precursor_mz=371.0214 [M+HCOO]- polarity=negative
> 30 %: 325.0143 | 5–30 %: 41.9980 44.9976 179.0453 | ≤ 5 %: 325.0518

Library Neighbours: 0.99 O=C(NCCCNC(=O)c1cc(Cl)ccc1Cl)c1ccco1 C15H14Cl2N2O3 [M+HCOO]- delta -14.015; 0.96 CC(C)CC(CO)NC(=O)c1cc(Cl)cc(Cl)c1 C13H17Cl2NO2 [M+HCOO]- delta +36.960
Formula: C14H12Cl2N2O3
Diagnostic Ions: 41.9980 = cyanate
Groups: amide; benzene ring; furan; aryl chloride
Smiles: O=C(NCCNC(=O)c1ccc(Cl)cc1Cl)c1ccco1
Instrument: Orbitrap ID-X
Collision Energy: 20% (normalized)
